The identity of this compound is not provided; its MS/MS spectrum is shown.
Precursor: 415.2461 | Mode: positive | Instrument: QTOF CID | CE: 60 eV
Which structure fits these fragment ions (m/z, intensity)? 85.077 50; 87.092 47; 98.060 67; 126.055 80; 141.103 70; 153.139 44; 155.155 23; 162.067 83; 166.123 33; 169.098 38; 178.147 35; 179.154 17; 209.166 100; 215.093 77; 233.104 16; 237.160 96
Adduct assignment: [M+H]+
Suggest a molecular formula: C21H30N6O3
Identify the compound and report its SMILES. Cn1c(=O)n(C)c2nc(NC(=O)CCC(=O)N3CCN(C4CCCC4)CC3)ccc21
